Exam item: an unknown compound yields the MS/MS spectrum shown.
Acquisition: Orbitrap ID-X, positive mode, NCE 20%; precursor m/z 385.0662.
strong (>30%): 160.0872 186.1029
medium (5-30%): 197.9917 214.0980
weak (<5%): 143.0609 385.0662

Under [M+H]+, neutral M equals 385.0662 - 1.0073 = 384.0589 Da.
Elemental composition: C18H17BrN4O, +0.9 ppm, RDBE 12.
Explaining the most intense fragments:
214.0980 C12H12N3O+, loss of C6H6BrN
197.9917 C8H9BrN+, loss of C10H9N3O
186.1029 C11H12N3+, loss of C7H6BrNO
160.0872 C9H10N3+, loss of C9H8BrNO
Fragmentation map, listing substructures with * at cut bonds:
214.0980 *C(C)C(=O)NN=Cc1c[nH]c2ccccc12
197.9917 *C(C)Nc1ccc(Br)cc1
160.0872 *NN=Cc1c[nH]c2ccccc12
Confirmed: CC(Nc1ccc(Br)cc1)C(=O)NN=Cc1c[nH]c2ccccc12 (C18H17BrN4O).
Can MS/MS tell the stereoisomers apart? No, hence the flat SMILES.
